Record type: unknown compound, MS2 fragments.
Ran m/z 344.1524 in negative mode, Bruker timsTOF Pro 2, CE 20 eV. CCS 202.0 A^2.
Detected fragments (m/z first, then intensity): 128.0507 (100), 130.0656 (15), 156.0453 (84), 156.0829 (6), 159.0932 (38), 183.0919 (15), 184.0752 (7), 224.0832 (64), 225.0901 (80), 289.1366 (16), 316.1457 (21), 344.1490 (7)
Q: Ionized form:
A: [M-H]-
Q: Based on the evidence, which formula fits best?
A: C20H19N5O
Q: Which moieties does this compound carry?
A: amide; nitrile; benzene ring
Q: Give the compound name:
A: 1-benzyl-N-[4-(1-cyano-1-methylethyl)phenyl]-1H-1,2,3-triazole-4-carboxamide
Q: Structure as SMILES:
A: CC(C)(C#N)c1ccc(NC(=O)c2cn(Cc3ccccc3)nn2)cc1
